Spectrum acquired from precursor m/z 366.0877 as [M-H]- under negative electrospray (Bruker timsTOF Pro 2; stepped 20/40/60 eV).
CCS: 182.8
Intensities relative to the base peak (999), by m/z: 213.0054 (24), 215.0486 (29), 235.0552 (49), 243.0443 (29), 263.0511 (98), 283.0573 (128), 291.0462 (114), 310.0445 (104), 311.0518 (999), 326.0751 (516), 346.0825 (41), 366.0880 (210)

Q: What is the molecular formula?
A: C17H13F4N3O2
Q: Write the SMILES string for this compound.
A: COc1ccc(C(NC(=O)c2ccc3nccn3c2)C(F)(F)F)cc1F
